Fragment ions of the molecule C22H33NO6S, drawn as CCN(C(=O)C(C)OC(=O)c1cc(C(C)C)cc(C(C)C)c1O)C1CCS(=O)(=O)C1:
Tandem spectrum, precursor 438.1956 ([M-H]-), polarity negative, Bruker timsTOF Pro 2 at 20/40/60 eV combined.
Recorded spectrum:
{89.0248 92 / 116.0719 75 "C5H10NO2-" / 177.1290 480 "C12H17O-" / 219.1395 222 "C14H19O2-" / 221.1186 1000 "C13H17O3-" / 231.1387 35 "C15H19O2-" / 247.1342 161 "C15H19O3-" / 248.1665 222 "C15H22NO2-" / 320.1877 522 "C18H26NO4-" / 438.1956 603 "C22H32NO6S-"}
CCS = 207.6
